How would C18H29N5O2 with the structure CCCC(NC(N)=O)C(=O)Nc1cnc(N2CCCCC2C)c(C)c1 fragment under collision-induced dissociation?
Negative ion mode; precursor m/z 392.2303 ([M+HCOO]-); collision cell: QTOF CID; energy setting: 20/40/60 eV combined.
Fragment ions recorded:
346.225  146 C18H28N5O2-; 303.219  999 C17H27N4O-; 204.150  123 C12H18N3-; 148.051  44 C7H6N3O-; 147.081  54; 141.067  65 C6H9N2O2-; 121.065  22
Ion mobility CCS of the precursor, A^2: 284.4
